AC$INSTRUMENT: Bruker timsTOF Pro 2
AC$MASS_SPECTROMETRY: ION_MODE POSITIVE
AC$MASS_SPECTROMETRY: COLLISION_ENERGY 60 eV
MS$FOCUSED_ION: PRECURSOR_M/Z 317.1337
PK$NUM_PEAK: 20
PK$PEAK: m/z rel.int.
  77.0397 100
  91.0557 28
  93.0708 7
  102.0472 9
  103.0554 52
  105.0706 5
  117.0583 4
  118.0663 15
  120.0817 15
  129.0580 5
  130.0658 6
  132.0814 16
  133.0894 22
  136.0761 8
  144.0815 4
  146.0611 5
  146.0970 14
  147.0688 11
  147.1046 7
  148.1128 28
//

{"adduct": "[M+H]+", "neutral_mass": "316.1257", "precursor_ion": "C14H22FN2O3S+", "formula": "C14H21FN2O3S", "smiles": "O=S(=O)(c1ccc(C(C)NC(=O)C(C)(C)F)cc1)N(C)C"}
